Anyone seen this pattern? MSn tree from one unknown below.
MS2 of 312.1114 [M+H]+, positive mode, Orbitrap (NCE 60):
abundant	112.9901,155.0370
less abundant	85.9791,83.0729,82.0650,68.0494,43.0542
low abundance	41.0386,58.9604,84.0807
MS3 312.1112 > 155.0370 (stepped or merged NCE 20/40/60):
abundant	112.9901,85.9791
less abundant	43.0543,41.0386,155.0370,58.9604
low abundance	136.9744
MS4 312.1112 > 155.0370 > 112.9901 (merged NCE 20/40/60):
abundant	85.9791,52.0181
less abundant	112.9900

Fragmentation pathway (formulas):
C14H19ClN3O3+ -(C7H11NO3)-> C7H8ClN2+ -(C3H6)-> C4H2ClN2+
What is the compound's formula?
C14H18ClN3O3
Top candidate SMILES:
CC(C)c1ncc(Cl)c(C(=O)N2CCC(C)(C(=O)O)C2)n1
